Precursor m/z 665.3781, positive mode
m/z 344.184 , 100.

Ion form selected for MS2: [2M+Na]+
What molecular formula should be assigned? C18H27NO4
Fragment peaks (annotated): 344.184 C18H27NNaO4+
Instrument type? Bruker timsTOF Pro 2
Energy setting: 40 eV
Collision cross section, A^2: 268.4
